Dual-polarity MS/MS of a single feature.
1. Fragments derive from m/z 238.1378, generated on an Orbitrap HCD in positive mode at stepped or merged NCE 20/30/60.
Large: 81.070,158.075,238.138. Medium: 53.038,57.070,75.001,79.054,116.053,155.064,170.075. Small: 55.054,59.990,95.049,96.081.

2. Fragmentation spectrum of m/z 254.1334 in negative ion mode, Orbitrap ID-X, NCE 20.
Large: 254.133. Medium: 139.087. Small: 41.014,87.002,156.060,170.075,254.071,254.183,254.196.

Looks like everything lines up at 255.1411 from 238.1378 as [M+H-H2O]+; 255.1407 from 254.1334 as [M-H]- neutral.
FORMULA	C12H21N3OS
FRAGMENTS	from the [M+H-H2O]+ precursor, 170.075 C7H12N3S+; 158.075 C6H12N3S+; 81.070 C6H9+; 79.054 C6H7+; 57.070 C4H9+
SMILES	CC(C)(C)c1nsc(NCC2(O)CCCC2)n1
